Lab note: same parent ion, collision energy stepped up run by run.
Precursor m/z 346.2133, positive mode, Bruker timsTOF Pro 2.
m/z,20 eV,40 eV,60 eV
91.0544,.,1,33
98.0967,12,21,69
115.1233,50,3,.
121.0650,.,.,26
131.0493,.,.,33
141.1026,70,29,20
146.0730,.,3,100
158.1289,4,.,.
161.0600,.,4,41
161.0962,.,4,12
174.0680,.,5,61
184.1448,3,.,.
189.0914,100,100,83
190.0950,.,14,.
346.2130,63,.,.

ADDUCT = [M+H]+
FRAGMENTS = 189.0914 C12H13O2+; 161.0962 C11H13O+; 161.0600 C10H9O2+; 141.1026 C7H13N2O+; 131.0493 C9H7O+; 121.0650 C8H9O+; 115.1233 C6H15N2+; 98.0967 C6H12N+
FORMULA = C19H27N3O3
SMILES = Cc1c(C(C)NC(=O)NC2CCN(C)CC2)oc2ccc(OC)cc12
